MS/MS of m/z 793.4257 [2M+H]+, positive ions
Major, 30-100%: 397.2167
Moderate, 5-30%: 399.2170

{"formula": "C20H32N2O4S", "precursor_ion": "C40H65N4O8S2+", "instrument": "Bruker timsTOF Pro 2", "collision_energy": "20 eV", "ccs": "273.3"}
